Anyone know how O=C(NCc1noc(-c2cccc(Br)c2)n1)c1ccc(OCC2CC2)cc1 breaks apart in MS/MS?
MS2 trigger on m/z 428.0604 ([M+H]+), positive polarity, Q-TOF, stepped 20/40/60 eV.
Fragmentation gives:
{"mz_values": [93.0339, 121.0292, 175.0760], "intensity_values": [0.057, 1.000, 0.697], "ion": ["C6H5O+", "C7H5O2+", "C11H11O2+"]}
